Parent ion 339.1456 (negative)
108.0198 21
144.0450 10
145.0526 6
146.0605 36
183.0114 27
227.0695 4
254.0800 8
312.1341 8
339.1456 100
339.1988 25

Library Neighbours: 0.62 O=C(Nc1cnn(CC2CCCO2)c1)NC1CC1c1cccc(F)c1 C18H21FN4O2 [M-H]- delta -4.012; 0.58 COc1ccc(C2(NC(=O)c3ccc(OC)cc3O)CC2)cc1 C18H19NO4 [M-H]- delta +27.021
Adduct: [M-H]-
Formula: C18H20N4O3
Fragments: 146.0605 C9H8NO-; 144.0450 C9H6NO-; 108.0198 C4H2N3O-
Smiles: c12ccc(C(=O)Nc3cnn(CC4CCCO4)c3)cc1CCC(=O)N2
Instrument: Orbitrap ID-X
Collision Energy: NCE 20/45/60 merged
